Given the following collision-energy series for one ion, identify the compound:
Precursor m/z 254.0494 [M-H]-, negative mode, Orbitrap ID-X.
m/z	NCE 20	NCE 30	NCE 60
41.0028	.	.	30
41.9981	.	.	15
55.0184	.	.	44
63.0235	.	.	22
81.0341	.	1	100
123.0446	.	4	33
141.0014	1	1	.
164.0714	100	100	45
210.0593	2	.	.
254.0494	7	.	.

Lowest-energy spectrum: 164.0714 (C9H10NO2-) on top. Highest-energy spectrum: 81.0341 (C5H5O-) on top.
1. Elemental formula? C11H13NO4S
2. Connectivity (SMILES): Cc1ccoc1C(=O)NC1(C(=O)O)CCSC1
